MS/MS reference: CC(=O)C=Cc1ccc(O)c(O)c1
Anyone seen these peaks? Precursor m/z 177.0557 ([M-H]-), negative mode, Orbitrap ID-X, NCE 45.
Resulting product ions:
strong (>30%): 134.037 135.044 177.055
medium (5-30%): 107.050 133.029 137.024 149.060 159.044 161.024 162.031
weak (<5%): 93.034 106.042 133.065 139.039 145.029 176.047
